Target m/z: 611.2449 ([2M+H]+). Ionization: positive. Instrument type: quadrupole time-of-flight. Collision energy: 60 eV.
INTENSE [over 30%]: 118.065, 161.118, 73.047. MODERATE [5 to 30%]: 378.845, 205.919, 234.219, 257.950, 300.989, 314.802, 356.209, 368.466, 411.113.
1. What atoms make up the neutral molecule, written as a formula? C15H19N3O2S
2. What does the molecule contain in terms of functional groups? aniline nitrogen; sulfonamide; benzene ring; pyrazole
3. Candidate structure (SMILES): CC(C)C1CN(S(=O)(=O)c2ccn(C)n2)c2ccccc21
